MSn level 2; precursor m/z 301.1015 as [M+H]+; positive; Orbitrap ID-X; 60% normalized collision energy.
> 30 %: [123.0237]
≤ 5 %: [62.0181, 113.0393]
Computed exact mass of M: 300.0944. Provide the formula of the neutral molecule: C13H17FN2O3S. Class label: Benzenoids > Benzene and substituted derivatives > Benzoic acids and derivatives. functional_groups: amide, sulfonamide, benzene ring, aryl fluoride. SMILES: CS(=O)(=O)N1CCCN(C(=O)c2ccccc2F)CC1.
